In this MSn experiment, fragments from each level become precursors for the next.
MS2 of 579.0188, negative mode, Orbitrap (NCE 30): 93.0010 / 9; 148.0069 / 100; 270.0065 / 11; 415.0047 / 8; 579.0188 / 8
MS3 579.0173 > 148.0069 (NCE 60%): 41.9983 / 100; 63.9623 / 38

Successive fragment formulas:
C23H17Cl2F4N2O5S- -(C19H11Cl2F4NO2)-> C4H6NO3S-
{"adduct": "[M-H]-", "formula": "C23H18Cl2F4N2O5S", "name": "Sarolaner", "smiles": "CS(=O)(=O)CC(=O)N1CC2(C1)OCc1cc(C3=NOC(c4cc(Cl)c(F)c(Cl)c4)(C(F)(F)F)C3)ccc12"}
